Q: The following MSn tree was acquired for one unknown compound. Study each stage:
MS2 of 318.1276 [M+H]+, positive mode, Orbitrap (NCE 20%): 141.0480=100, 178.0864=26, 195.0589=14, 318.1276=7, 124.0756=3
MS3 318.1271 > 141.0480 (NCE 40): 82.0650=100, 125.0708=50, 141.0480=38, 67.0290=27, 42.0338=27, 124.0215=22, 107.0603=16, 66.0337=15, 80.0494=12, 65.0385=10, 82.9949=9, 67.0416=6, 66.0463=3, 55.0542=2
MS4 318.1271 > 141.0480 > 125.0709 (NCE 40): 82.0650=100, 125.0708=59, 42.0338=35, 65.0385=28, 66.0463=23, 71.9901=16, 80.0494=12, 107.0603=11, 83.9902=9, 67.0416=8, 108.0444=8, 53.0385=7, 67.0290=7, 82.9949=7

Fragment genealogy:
C16H20N3O2S+ -(C10H11NO2)-> C6H9N2S+
FORMULA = C16H19N3O2S
SMILES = COc1ccccc1NC(=O)CCSc1nc(C)cc(C)n1
